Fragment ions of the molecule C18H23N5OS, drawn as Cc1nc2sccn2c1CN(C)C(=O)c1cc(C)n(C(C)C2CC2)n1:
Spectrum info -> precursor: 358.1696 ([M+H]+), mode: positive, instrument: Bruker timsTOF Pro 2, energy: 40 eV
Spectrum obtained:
- 182.0752|3
- 177.1029|5
- 152.0825|2
- 151.0331|100
- 109.0403|12
